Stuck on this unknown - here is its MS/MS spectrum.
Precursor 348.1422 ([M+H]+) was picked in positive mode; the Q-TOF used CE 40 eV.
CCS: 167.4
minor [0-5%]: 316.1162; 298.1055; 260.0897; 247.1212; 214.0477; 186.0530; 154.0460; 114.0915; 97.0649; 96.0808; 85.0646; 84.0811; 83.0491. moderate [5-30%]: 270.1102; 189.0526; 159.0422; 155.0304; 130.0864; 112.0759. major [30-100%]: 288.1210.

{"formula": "C16H20F3NO4", "smiles": "FC(F)(F)c1ccccc1C(OC)C(=O)N1CCC(O)(CO)CC1", "name": "1-[4-hydroxy-4-(hydroxymethyl)piperidin-1-yl]-2-methoxy-2-[2-(trifluoromethyl)phenyl]ethan-1-one"}
